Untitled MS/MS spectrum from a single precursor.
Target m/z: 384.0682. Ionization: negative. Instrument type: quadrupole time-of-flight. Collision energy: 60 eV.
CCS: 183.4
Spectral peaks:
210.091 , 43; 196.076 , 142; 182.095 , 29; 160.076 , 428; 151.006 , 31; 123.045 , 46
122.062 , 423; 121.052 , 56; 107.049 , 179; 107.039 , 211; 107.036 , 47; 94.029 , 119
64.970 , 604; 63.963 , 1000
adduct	[M-H]-
formula	C17H20ClNO5S
smiles	CC(C)(C(=O)N1CC2(C1)C(C(=O)O)CCS2(=O)=O)c1ccccc1Cl
